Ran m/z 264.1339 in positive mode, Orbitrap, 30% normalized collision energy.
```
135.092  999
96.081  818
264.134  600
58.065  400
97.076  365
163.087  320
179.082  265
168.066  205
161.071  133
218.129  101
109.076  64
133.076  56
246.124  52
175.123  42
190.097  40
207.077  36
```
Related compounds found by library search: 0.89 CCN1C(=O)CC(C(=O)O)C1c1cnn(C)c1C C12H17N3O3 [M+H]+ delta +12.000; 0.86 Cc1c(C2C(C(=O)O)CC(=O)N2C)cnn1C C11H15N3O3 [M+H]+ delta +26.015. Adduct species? [M+H]+. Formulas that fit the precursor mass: C13H17N3O3 (-1.4 ppm), C7H18N7O2P (+2.5 ppm), C8H17F4N3O2 (+3.5 ppm); 5 CHNOPSFCl formulas within 5 ppm. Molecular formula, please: C13H17N3O3. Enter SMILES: Cc1c(C2C(C(=O)O)CC(=O)N2C2CC2)cnn1C.
